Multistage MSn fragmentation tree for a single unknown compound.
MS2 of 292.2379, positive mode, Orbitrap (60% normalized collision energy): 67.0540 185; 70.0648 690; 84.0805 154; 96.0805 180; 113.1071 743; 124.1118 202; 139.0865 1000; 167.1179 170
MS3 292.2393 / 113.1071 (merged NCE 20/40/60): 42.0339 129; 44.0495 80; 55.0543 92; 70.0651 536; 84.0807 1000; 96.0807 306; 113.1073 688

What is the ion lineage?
C17H30N3O+, minus C11H17NO gives C6H13N2+
Question: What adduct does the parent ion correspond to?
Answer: [M+H]+
Question: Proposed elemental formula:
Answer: C17H29N3O
Question: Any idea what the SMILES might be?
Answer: O=C(NCC12CCC(CC1)C2)N1CCC(N2CCCC2)C1
